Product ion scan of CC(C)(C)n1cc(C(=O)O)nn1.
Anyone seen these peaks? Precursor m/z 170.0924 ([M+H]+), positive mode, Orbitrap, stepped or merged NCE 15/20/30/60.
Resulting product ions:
mz,intensity,formula
41.0385,2,C3H5+
42.0337,2,
43.0178,2,
44.0130,4,
57.0697,9,C4H9+
68.9969,18,
69.0080,16,
114.0296,100,C3H4N3O2+
